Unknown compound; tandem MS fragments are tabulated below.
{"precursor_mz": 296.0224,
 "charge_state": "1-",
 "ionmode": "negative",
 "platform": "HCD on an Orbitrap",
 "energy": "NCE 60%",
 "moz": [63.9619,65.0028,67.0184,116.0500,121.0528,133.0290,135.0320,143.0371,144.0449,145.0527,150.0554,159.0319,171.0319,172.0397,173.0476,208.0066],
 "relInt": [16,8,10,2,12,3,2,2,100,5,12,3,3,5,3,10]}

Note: [M-H]- assumed; M = 296.0224 + 1.0073 = 297.0297 Da.
There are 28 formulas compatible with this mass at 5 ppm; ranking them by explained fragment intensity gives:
C12H11NO6S -3.5 ppm, 100%
C10H10F3NO4S +4.8 ppm, 96%
C13H12FNO2S2 +1.1 ppm, 95%
C14H8N3O3P -2.2 ppm, 86%
In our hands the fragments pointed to C12H11NO6S: -3.5 ppm, RDBE 8.
With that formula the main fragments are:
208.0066 C9H6NO3S-, loss of C3H4O3
150.0554 C8H8NO2-, loss of C4H2O4S
133.0290 C8H5O2-, loss of C4H5NO4S
121.0528 C7H7NO-, loss of C5H3O5S
67.0184 C4H3O-, loss of C8H7NO5S
65.0028 C4HO-, loss of C8H9NO5S
63.9619 O2S-, loss of C12H10NO4
Substructures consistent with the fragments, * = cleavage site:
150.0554 *Nc1cc(OC)ccc1C(*)=O
133.0290 *C(=O)c1ccc(OC)cc1*
121.0528 *Nc1cc(OC)ccc1*
67.0184 *c1ccoc1
Which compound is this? 2-(furan-3-sulfonamido)-4-methoxybenzoic acid, C12H11NO6S, SMILES COc1ccc(C(=O)O)c(NS(=O)(=O)c2ccoc2)c1.
